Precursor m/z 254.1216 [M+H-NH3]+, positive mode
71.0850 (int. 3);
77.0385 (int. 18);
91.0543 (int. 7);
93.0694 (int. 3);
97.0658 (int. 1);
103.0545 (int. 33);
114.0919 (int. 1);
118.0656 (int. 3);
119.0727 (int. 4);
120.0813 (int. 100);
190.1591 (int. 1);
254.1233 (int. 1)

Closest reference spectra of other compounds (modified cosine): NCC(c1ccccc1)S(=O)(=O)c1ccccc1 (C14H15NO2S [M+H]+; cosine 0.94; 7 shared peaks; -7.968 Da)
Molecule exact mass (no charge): 270.1402
Assigned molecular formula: C13H22N2O2S
Structure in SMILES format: C(N)(CNS(=O)(=O)CC(C)CC)c1ccccc1
MS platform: Bruker timsTOF Pro 2
Which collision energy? stepped 20/40/60 eV
Collision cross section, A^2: 156.7
